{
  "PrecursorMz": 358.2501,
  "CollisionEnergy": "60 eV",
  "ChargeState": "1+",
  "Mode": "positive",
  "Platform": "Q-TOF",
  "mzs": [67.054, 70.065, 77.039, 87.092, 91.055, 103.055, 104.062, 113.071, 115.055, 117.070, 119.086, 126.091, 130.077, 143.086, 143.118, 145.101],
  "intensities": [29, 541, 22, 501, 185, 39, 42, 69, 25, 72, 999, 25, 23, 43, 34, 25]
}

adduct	[M+H]+
neutral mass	357.2416
precursor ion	C21H32N3O2+
fragments	119.086 C9H11+; 87.092 C4H11N2+; 70.065 C4H8N+
diagnostic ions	70.065 = pyrrolinium (proline/pyrrolidine immonium)
formula	C21H31N3O2
groups	amide; urea; benzene ring; pyrrolidine
smiles	CCC(=O)N1CCC(NC(=O)NCC2(c3ccc(C)c(C)c3)CCC2)C1
